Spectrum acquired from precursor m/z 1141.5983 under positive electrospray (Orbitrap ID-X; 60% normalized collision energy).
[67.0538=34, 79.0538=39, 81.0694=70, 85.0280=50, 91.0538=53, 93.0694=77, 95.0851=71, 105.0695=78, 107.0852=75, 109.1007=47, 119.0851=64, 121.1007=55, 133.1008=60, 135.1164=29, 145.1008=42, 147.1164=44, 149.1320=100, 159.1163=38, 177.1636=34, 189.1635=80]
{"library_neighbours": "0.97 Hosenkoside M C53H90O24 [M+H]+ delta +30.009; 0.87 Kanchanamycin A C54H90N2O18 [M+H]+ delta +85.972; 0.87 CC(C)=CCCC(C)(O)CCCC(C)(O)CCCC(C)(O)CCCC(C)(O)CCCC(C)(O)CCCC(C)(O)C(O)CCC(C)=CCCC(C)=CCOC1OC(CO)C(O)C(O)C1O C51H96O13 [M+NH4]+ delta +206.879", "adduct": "[M+H]+", "formula": "C54H92O25", "class": "Lipids and lipid-like molecules > Prenol lipids", "np_class": "Terpenoids > Triterpenoids > Oleanane triterpenoids", "smiles": "CC(COC1OC(CO)C(O)C(O)C1O)C1CCC2(CCC3(C)C(CCC4C5(C)CCC(OC6OC(CO)C(O)C(O)C6OC6OC(CO)C(O)C(O)C6O)C(C)(COC6OC(CO)C(O)C(O)C6O)C5CCC43C)C2O)CO1", "name": "Hosenkoside K"}
